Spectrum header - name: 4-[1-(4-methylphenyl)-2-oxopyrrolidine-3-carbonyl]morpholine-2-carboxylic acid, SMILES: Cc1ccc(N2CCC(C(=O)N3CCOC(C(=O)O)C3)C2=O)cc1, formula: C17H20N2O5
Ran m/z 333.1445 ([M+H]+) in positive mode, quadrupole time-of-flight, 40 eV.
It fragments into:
174.092/100 C11H12NO+;202.087/28 C12H12NO2+;146.097/18 C10H12N+;86.061/17 C4H8NO+;132.045/10 C8H6NO+;146.061/10 C9H8NO+;118.066/9 C8H8N+;132.081/7 C9H10N+
